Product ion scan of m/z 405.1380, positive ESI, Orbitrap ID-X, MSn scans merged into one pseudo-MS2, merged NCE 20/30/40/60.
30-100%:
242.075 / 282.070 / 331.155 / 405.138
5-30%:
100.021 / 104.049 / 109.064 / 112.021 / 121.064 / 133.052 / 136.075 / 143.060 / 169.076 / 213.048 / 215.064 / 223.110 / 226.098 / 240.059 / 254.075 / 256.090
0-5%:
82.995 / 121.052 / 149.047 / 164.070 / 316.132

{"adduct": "[M+H]+", "candidate_formulas": "C22H20N4O2S (+0.1 ppm), C30H16N2 (-1.5 ppm), C17H24O11 (-2.8 ppm), C15H24ClF3N2O5 (-4.6 ppm); 84 CHNOPSFCl formulas within 5 ppm", "formula": "C22H20N4O2S", "rdbe": "15", "smiles": "COc1ccc(NC(=O)CSc2cc(C)nc3c(-c4ccccc4)cnn23)cc1"}
